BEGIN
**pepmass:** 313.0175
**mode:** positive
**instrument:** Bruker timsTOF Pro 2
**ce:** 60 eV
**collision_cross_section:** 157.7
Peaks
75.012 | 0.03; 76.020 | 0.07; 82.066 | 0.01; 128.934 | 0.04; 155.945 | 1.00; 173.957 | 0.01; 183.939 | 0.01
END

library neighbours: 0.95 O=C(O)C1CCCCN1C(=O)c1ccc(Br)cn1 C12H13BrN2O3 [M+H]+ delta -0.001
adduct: [M+H]+
formula: C12H13BrN2O3
fragments: 155.945 C5H3BrN+, 76.020 C5H2N+
smiles: O=C(O)C1CCN(C(=O)c2ccc(Br)cn2)CC1
